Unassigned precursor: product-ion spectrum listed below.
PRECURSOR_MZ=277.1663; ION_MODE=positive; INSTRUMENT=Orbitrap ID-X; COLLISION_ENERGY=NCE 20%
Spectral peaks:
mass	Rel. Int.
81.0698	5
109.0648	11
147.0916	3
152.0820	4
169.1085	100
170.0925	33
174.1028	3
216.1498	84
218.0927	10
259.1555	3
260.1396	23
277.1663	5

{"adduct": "[M+H]+", "neutral_losses": "H3N (ammonia) to 260.1396", "formula": "C14H20N4O2", "smiles": "CC#CCCCC(=O)Nc1c(C(N)=O)n[nH]c1C(C)C"}
